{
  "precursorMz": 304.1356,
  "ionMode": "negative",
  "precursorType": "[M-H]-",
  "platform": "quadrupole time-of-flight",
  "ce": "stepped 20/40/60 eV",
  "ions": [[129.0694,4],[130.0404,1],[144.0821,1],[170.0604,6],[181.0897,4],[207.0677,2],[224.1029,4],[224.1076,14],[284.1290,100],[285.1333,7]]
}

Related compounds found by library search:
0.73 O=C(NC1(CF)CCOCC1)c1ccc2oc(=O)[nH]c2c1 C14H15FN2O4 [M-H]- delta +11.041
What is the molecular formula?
C17H20FNO3
Determine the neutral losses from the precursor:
FH (hydrogen fluoride) to 284.1290
Which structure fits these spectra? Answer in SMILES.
CCc1ccc2occ(C(=O)NC3(CF)CCOCC3)c2c1
